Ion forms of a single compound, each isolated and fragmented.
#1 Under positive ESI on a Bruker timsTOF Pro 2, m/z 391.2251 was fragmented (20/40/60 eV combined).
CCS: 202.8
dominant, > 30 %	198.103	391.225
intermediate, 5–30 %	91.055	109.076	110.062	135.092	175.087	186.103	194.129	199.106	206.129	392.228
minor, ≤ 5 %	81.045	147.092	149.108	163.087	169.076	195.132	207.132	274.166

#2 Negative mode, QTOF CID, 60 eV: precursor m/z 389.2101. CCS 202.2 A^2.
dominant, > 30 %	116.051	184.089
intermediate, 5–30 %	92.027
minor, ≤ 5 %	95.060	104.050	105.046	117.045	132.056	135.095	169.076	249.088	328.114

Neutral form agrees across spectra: 390.2178 from 391.2251 as [M+H]+, 390.2174 from 389.2101 as [M-H]-.
Deduce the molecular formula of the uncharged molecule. C22H26N6O. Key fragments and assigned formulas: from the [M+H]+ precursor, 206.129 C11H16N3O+, 198.103 C12H12N3+, 194.129 C10H16N3O+, 135.092 C8H11N2+, 91.055 C7H7+. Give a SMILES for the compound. Cc1c(C2C(CNc3ccnc(Cc4ccccc4)n3)CC(=O)N2C)cnn1C. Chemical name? (4S,5R)-4-{[(2-benzylpyrimidin-4-yl)amino]methyl}-5-(1,5-dimethyl-1H-pyrazol-4-yl)-1-methylpyrrolidin-2-one.
